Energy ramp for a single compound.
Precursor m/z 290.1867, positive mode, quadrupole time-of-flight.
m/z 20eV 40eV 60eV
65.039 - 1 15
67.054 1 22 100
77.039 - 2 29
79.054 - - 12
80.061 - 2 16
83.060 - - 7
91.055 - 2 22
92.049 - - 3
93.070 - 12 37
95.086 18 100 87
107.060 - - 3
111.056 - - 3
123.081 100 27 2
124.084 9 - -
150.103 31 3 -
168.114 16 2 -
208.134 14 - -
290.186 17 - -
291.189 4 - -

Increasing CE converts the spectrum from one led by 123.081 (C8H11O+) to one led by 67.054 (C5H7+).
Adduct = [M+H]+
Formula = C16H23N3O2
Smiles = Cn1cc(C2OCCC2NC(=O)C2=CCCCCC2)cn1
Name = N-[(2R,3S)-2-(1-methyl-1H-pyrazol-4-yl)oxolan-3-yl]cyclohept-1-ene-1-carboxamide
